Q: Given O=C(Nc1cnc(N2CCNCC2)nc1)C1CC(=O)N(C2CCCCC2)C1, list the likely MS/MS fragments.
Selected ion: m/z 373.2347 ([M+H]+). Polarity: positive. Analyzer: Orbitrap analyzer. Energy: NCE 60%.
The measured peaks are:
      No.       m/e    I(rel)
        1  262.1300         3
        2  248.1144         5
        3  234.1353         7
        4  231.0880        15
        5  219.0880        48
        6  217.1086         3
        7  191.0928       100
        8  163.0617         2
        9  137.0823         4
       10  112.1121         6
       11   83.0855         5
       12   70.0651         4
       13   55.0542         7
